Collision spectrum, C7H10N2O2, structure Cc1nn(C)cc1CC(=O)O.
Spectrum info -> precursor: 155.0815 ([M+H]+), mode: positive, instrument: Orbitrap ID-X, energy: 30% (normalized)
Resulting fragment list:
strong: 109.0760 | medium: 83.0602, 95.0239, 113.0345, 155.0814 | weak: 69.0446, 95.0602
